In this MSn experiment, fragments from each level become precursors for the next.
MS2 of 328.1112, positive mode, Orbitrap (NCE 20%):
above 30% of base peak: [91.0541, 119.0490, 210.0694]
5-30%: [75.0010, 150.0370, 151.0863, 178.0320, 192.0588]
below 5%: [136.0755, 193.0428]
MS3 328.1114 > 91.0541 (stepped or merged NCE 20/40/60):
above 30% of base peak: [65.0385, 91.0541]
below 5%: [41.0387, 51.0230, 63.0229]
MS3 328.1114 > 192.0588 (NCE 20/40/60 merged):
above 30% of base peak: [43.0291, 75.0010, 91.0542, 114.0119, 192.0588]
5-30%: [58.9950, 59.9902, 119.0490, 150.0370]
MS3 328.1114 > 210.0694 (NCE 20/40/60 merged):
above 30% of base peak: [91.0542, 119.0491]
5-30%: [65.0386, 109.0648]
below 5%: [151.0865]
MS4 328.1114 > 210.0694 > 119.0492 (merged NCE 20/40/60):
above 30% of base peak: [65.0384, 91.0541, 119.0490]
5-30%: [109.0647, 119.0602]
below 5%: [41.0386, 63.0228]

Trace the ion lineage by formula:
C17H18N3O2S+ -(C10H11N3O2S)-> C7H7+
C17H18N3O2S+ -(C8H8O2)-> C9H10N3S+
C17H18N3O2S+ -(C8H6O)-> C9H12N3OS+ -(CH5N3S)-> C8H7O+
adduct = [M+H]+
formula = C17H17N3O2S
smiles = Cc1cccc(C(=O)NC(=S)NNC(=O)Cc2ccccc2)c1
